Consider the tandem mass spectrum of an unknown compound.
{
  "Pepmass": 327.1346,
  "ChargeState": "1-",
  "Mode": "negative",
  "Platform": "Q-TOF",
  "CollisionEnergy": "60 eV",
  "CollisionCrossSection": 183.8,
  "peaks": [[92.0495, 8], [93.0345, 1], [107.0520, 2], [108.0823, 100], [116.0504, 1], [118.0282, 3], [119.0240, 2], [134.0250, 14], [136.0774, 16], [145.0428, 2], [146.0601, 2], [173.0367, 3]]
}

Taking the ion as [M-H]-, the neutral mass is 327.1346 + 1.0073 = 328.1419 Da.
Mass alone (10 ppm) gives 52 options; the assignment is C18H20N2O4, error -1.3 ppm, RDBE 10.
What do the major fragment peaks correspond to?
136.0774 C8H10NO-, loss of C10H9NO3
134.0250 C7H4NO2-, loss of C11H15NO2
108.0823 C7H10N-, loss of C11H9NO4
92.0495 C6H6N-, loss of C12H13NO4
Fragment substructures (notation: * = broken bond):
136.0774 *c1ccn(C(C)C)c(=O)c1
134.0250 *Oc1ccccc1NC(*)=O
92.0495 *Nc1ccccc1*
Hence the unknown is CC(C)n1ccc(C(=O)Nc2ccccc2OC2COC2)cc1=O, corresponding to C18H20N2O4.
